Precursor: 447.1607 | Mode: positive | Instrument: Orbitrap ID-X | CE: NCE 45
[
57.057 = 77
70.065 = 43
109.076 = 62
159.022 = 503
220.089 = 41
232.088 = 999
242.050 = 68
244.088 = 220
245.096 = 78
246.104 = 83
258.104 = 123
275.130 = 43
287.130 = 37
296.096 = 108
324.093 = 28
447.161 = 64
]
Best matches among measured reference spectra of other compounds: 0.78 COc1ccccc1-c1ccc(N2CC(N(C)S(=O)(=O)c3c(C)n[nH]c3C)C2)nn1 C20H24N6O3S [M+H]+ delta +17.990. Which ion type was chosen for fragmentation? [M+H]+. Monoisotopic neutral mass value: 446.1536. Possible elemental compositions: C20H23FN6O3S (-0.5 ppm), C17H29F3N2O4S2 (+3.0 ppm), C25H28F2OS2 (-3.5 ppm), C13H25F6N4O4P (+3.7 ppm), C21H25F3O7 (-4.1 ppm); 121 CHNOPSFCl formulas within 5 ppm. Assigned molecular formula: C20H23FN6O3S. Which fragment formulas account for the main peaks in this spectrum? 258.104 C14H13FN3O+, 246.104 C13H13FN3O+, 244.088 C13H11FN3O+, 232.088 C12H11FN3O+, 220.089 C11H11FN3O+, 159.022 C5H7N2O2S+, 70.065 C4H8N+, 57.057 C3H7N+. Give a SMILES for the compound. COc1ccc(-c2ncnc(N3CC(N(C)S(=O)(=O)c4c(C)n[nH]c4C)C3)c2F)cc1.
